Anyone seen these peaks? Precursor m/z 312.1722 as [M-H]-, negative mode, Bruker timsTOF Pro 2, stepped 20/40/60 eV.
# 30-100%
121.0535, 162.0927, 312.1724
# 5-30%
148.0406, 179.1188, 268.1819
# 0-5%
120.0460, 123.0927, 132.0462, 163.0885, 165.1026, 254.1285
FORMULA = C18H23N3O2
GROUPS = amide; benzene ring; pyrazole
NAME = 4-(3-tert-butyl-1H-pyrazole-5-carbonyl)-2,7-dimethyl-3,4-dihydro-2H-1,4-benzoxazine
SMILES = Cc1ccc2c(c1)OC(C)CN2C(=O)c1cc(C(C)(C)C)n[nH]1
